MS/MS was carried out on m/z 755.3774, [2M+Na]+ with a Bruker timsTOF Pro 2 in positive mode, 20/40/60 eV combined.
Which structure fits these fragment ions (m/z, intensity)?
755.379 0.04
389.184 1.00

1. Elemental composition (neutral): C22H26N2O3
